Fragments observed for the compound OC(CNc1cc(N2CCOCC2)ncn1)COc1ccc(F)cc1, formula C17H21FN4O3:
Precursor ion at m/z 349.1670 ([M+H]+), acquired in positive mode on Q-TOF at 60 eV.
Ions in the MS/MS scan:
[81.046, 13]
[109.064, 16] "C7H9O+"
[122.072, 23] "C6H8N3+"
[135.067, 14] "C6H7N4+"
[136.087, 60] "C7H10N3+"
[137.071, 29] "C7H9N2O+"
[137.088, 39]
[148.087, 14] "C8H10N3+"
[149.083, 76] "C7H9N4+"
[163.098, 100] "C8H11N4+"
[165.090, 14]
[175.098, 16] "C9H11N4+"
[178.098, 13] "C9H12N3O+"
[179.095, 13]
[192.114, 22]
[193.109, 75] "C9H13N4O+"
[205.109, 34]
[219.124, 16] "C11H15N4O+"
[221.140, 54] "C11H17N4O+"
